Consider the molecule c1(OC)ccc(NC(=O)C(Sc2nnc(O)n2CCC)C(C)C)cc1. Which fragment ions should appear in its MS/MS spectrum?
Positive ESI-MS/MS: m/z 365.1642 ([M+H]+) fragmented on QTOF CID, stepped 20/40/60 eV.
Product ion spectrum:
Dominant, 30-100%: 242.0969	122.0606
Intermediate, 5-30%: 365.1654	214.1015	172.0544	160.0545	118.0074
Minor, 0-5%: 347.1549	206.1183	200.0499	150.0555	95.0498	83.0500
